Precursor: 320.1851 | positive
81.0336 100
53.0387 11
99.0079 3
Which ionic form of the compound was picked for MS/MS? [M+H]+. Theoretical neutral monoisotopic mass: 319.1784. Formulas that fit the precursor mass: C18H25NO4 (-1.7 ppm), C13H25F4NO3 (+2.4 ppm), C9H24F3N7S (+3.8 ppm); 10 CHNOPSFCl formulas within 5 ppm. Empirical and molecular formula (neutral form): C18H25NO4. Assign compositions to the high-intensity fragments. 81.0336 C5H5O+; 53.0387 C4H5+. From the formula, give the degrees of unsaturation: 7. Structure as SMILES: CCCOC(=O)C1C2C=CC3(CN(C4CCCCC4)C(=O)C13)O2. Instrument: Orbitrap ID-X. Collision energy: NCE 60%.
